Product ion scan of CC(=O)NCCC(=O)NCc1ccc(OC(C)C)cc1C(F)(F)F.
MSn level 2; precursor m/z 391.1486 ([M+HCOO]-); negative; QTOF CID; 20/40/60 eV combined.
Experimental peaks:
'149.0283','0.19'; '160.0147','0.02' C7H3F3O-; '172.0405','0.02'; '184.0399','0.02'; '242.0691','0.04'; '303.1323','0.07' C14H18F3N2O2-; '345.1427','1.00' C16H20F3N2O3-
CCS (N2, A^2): 189.9
